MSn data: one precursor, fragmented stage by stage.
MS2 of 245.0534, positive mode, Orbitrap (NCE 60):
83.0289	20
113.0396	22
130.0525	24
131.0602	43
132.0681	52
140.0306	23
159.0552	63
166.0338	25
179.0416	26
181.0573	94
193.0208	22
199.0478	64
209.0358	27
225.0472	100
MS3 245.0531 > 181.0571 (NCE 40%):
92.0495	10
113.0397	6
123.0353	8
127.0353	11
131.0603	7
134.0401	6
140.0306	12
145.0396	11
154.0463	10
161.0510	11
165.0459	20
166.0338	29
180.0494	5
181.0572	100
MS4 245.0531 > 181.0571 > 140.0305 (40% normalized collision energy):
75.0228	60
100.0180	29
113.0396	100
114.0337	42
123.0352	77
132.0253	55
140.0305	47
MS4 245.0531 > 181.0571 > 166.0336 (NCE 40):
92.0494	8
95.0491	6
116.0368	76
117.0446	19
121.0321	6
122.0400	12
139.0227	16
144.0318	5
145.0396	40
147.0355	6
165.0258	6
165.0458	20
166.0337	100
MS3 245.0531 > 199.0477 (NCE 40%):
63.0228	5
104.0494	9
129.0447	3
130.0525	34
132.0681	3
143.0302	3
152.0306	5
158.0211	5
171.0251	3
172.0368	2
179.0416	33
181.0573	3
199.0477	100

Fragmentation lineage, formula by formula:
C10H8F3N2O2+ -(CHFO2)-> C9H7F2N2+ -(C2H3N)-> C7H4F2N+
C10H8F3N2O2+ -(CHFO2)-> C9H7F2N2+ -(CH3)-> C8H4F2N2+
C10H8F3N2O2+ -(CH2O2)-> C9H6F3N2+
Adduct	[M+H]+
Formula	C10H7F3N2O2
Smiles	Cn1c(C(F)(F)F)nc2cc(C(=O)O)ccc21
